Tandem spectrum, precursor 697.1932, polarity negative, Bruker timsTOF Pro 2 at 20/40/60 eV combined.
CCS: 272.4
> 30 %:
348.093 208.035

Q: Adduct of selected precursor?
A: [2M-H]-
Q: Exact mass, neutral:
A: 349.1009
Q: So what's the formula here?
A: C15H16FN5O2S
Q: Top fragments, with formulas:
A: 348.093 C15H15FN5O2S-
